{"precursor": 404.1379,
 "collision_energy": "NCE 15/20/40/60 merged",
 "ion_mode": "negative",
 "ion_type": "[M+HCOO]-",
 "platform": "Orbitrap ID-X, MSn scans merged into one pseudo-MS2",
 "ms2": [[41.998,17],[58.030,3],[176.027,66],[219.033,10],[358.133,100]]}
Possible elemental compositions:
C19H22ClN3O2 (-1.0 ppm), C9H19F6N5O3 (+1.4 ppm), C13H23F2NO8 (+1.5 ppm), C17H26FNO2S2 (+2.2 ppm), C12H19ClFN9O (+3.3 ppm); 31 CHNOPSFCl formulas within 5 ppm
Assigned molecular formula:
C19H22ClN3O2
Do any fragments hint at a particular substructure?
41.998 = cyanate
Annotation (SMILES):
CC(=O)NC1CCC(NC(=O)c2cc(-c3ccc(Cl)cc3)c[nH]2)CC1
